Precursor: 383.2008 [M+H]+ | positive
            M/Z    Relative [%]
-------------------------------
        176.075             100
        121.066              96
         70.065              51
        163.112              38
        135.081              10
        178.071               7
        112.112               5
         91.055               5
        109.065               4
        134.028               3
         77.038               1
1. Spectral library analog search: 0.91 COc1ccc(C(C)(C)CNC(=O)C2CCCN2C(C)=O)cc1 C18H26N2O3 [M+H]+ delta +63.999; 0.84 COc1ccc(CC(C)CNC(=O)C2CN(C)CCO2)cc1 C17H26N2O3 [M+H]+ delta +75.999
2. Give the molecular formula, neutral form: C19H30N2O4S
3. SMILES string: CCCS(=O)(=O)N1CCCC1C(=O)NCC(C)(C)c1ccc(OC)cc1
4. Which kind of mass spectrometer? Bruker timsTOF Pro 2
5. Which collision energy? 40 eV
6. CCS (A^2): 190.2
